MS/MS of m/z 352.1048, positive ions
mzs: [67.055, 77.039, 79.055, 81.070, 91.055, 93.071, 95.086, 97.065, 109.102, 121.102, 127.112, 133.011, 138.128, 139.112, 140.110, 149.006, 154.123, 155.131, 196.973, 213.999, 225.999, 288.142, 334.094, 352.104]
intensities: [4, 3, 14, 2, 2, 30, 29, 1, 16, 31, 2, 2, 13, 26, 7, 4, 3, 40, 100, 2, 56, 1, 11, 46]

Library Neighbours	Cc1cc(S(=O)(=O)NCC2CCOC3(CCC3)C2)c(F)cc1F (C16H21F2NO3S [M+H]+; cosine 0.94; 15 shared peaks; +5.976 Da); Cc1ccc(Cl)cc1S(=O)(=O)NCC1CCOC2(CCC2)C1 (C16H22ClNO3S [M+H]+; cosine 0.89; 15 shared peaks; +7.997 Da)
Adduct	[M+H]+
Candidate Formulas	C12H16F3N5O2S (-0.4 ppm), C10H19F2NO10 (-0.5 ppm), C17H21NO3S2 (+3.5 ppm), C9H23ClN3O7P (+3.7 ppm), C8H20F2N5O4PS (+9.6 ppm); 91 CHNOPSFCl formulas within 10 ppm
Formula	C17H21NO3S2
Fragments	225.999 C9H8NO2S2+, 196.973 C8H5O2S2+, 155.131 C9H17NO+, 121.102 C9H13+, 93.071 C7H9+
Smiles	O=S(=O)(NCC1CCOC2(CCC2)C1)c1csc2ccccc12
Instrument	Bruker timsTOF Pro 2
Collision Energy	20 eV
Ccs	173.1
